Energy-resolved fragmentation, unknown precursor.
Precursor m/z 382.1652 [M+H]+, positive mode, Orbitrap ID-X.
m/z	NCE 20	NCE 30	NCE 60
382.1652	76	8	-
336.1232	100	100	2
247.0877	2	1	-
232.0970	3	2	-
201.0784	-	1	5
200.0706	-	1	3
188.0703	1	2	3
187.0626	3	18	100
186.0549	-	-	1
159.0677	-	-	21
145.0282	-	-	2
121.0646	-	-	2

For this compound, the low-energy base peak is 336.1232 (C20H18NO4+) and the high-energy base peak is 187.0626 (C11H9NO2+).
{"fragments": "336.1232 C20H18NO4+; 187.0626 C11H9NO2+; 159.0677 C10H9NO+", "formula": "C22H23NO5", "smiles": "CCOCCn1ccc2c(OCC(=O)c3ccc(OC)cc3)cccc2c1=O"}
